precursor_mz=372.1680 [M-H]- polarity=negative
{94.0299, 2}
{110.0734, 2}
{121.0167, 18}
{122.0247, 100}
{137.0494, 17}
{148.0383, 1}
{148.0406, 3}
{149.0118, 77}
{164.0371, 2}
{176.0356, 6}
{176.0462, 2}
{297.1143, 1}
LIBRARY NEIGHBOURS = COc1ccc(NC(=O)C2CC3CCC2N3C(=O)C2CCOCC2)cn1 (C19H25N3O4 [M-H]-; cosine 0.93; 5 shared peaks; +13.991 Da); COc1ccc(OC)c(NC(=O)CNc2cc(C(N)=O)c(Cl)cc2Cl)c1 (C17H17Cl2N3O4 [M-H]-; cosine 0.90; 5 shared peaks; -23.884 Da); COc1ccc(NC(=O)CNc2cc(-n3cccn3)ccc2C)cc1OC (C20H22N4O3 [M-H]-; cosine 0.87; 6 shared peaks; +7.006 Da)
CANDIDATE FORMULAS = C18H23N5O4 (+0.7 ppm), C17H27NO8 (+4.3 ppm), C11H28N5O7P (+7.1 ppm); 64 CHNOPSFCl formulas within 10 ppm
FORMULA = C18H23N5O4
SMILES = COc1ccc(NC(=O)NC2CCN(c3cc(C)nn3C)C2=O)cc1OC
INSTRUMENT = Bruker timsTOF Pro 2
COLLISION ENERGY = 60 eV
CCS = 196.2
